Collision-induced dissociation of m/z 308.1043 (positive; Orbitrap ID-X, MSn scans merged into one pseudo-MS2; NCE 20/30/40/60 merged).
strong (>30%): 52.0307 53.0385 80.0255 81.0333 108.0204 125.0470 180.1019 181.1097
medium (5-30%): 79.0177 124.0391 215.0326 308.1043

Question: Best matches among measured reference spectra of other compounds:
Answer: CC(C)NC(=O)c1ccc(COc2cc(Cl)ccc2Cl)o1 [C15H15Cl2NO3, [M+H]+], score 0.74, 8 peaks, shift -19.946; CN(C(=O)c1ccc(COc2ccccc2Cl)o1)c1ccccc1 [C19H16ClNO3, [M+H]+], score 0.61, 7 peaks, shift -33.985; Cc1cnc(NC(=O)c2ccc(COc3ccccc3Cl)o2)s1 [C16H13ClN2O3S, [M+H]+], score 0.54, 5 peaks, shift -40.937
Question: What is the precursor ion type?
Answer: [M+H]+
Question: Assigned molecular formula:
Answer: C16H18ClNO3
Question: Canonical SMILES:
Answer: CCC(C)NC(=O)c1ccc(COc2ccc(Cl)cc2)o1
